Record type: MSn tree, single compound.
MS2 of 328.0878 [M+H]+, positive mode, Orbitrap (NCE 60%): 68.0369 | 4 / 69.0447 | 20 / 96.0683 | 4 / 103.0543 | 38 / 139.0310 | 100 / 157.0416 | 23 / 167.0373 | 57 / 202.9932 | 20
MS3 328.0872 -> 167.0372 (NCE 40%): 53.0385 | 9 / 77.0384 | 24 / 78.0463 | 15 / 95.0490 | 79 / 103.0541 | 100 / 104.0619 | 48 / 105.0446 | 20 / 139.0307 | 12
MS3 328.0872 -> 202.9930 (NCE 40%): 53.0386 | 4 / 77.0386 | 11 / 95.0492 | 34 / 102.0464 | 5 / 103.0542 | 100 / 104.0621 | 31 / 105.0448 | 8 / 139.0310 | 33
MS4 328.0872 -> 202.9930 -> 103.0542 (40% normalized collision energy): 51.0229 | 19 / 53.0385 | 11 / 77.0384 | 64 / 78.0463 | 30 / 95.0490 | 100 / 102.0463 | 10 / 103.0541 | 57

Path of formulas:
C14H19ClN3O2S+ -(C6H11N3)-> C8H8ClO2S+ -(ClHO2S)-> C8H7+
What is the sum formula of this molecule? C14H18ClN3O2S. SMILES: Cc1cc(S(=O)(=O)NCCCn2ccnc2)c(C)cc1Cl.
